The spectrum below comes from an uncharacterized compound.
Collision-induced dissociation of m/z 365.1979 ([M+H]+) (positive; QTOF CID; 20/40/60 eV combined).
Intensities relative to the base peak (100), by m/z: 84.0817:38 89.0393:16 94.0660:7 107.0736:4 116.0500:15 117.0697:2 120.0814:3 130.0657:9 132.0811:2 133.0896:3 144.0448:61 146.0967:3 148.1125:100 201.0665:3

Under [M+H]+, neutral M equals 365.1979 - 1.0073 = 364.1906 Da.
Got 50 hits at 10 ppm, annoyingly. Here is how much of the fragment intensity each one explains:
C14H24N10S 0.0 ppm, 100%
C21H24N4O2 +1.9 ppm, 100%
C16H25ClN8 +4.3 ppm, 100%
Tied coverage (C21H24N4O2 / C14H24N10S). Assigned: C21H24N4O2 | +1.9 ppm | RDBE 12
With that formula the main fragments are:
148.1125 C10H14N+, loss of C11H11N3O2
144.0448 C9H6NO+, loss of C12H19N3O
130.0657 C9H8N+, loss of C12H17N3O2
120.0814 C8H10N+, loss of C13H15N3O2
116.0500 C8H6N+, loss of C13H19N3O2
107.0736 C7H9N+, loss of C14H16N3O2
94.0660 C6H8N+, loss of C15H17N3O2
89.0393 C7H5+, loss of C14H20N4O2
84.0817 C5H10N+, loss of C16H15N3O2; tetrahydropyridinium (piperidine type)
This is N-{2-[2-(1-methyl-1H-pyrrol-2-yl)piperidin-1-yl]-2-oxoethyl}-1H-indole-2-carboxamide (C21H24N4O2): Cn1cccc1C1CCCCN1C(=O)CNC(=O)c1cc2ccccc2[nH]1
